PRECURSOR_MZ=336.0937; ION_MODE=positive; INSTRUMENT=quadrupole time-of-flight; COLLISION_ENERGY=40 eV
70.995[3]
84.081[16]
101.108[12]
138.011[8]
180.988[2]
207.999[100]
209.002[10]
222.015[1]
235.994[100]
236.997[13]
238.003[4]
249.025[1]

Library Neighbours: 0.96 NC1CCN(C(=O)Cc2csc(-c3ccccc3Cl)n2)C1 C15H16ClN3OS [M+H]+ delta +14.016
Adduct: [M+H]+
Candidate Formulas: C16H18ClN3OS (+1.5 ppm), C8H13F4N5O5 (+3.4 ppm), C7H17ClF2N7O2P (+7.8 ppm); 79 CHNOPSFCl formulas within 10 ppm
Formula: C16H18ClN3OS
Smiles: NCC1CCN(C(=O)Cc2csc(-c3ccccc3Cl)n2)C1
